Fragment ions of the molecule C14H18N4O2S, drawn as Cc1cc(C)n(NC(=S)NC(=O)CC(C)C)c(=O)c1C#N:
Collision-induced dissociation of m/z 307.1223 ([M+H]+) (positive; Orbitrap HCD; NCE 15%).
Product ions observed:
57.0698 | 3 <C4H9+>
85.0647 | 6 <C5H9O+>
149.0709 | 13 <C8H9N2O+>
164.0820 | 3 <C8H10N3O+>
206.0384 | 100 <C9H8N3OS+>
223.0651 | 23 <C9H11N4OS+>
307.1223 | 4 <C14H19N4O2S+>
